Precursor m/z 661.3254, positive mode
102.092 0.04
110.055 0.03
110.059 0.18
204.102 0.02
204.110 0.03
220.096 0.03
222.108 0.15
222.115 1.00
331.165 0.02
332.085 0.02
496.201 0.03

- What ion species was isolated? [2M+H]+
- Monoisotopic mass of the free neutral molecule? 330.1580
- Candidate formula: C18H22N2O4
- Write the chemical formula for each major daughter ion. 222.115 C12H16NO3+, 110.059 C6H8NO+, 102.092 C5H12NO+
- Predicted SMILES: C1CN(C(=O)c2ccccc2OCc2c(C)noc2C)CC1(C)O
- Instrument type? Bruker timsTOF Pro 2
- Collision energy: 40 eV
- CCS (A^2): 242.9
